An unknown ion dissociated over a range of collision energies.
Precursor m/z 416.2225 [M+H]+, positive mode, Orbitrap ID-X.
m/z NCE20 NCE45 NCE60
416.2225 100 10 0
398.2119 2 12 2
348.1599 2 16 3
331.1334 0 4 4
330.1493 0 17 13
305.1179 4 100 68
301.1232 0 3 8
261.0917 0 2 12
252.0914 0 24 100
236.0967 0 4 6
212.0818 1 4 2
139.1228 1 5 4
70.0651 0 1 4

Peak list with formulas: 398.2119 C20H28N7S+; 348.1599 C15H22N7OS+; 330.1493 C15H20N7S+; 305.1179 C13H17N6OS+; 261.0917 C11H13N6S+. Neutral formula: C20H29N7OS. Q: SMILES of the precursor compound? Cn1cc2c(N3CCSCC3)nc(C(=O)N3CCN(C4CCCC4)CC3)nc2n1. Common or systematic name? 4-[6-(4-CYCLOPENTYLPIPERAZINE-1-CARBONYL)-2-METHYL-2H-PYRAZOLO[3,4-D]PYRIMIDIN-4-YL]THIOMORPHOLINE.
